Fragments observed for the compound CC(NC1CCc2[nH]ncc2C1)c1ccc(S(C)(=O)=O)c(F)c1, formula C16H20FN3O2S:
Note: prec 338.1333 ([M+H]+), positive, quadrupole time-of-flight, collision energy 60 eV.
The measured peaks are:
- 139.0557; 60
- 122.0523; 8 (C8H7F+)
- 121.0766; 100 (C7H9N2+)
- 119.0604; 23 (C7H7N2+)
- 119.0500; 9
- 111.0606; 9
- 109.0768; 19
- 109.0447; 21 (C7H6F+)
- 106.0530; 8 (C6H6N2+)
- 94.0658; 40
- 93.0577; 15 (C6H7N+)
- 91.0552; 27
- 81.0573; 15 (C5H7N+)
- 81.0457; 12
- 80.0495; 11 (C5H6N+)
- 77.0390; 17 (C6H5+)
Ion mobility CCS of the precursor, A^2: 166.2
